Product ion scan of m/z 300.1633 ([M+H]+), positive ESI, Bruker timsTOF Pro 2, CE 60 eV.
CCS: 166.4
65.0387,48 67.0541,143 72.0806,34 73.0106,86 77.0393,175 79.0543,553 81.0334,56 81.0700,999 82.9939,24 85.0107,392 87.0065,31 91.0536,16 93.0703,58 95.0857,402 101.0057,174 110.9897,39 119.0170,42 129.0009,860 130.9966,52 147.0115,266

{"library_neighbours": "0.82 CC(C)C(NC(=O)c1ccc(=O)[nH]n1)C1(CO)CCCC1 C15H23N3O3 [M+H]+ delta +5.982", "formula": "C15H25NO3S", "precursor_ion": "C15H26NO3S+", "fragments": "129.0009 C5H5O2S+; 81.0700 C6H9+; 79.0543 C6H7+", "smiles": "CC12CCC(C1)C(C)(C)N(C(=O)C1CCS(=O)(=O)C1)C2"}
